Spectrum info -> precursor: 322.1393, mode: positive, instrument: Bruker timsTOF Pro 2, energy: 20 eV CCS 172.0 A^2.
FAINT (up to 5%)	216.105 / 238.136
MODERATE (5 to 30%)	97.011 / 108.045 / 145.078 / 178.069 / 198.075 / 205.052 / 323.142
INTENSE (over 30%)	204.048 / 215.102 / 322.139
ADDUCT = [M+H]+
FORMULA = C16H20FN3OS
SMILES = Cc1[nH]ccc1C(=O)NCC1CC(F)CN1Cc1cccs1
